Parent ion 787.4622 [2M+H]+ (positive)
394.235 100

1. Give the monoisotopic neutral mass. 393.2277
2. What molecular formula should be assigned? C21H27N7O
3. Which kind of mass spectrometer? Bruker timsTOF Pro 2
4. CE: 40 eV
5. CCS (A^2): 271.2
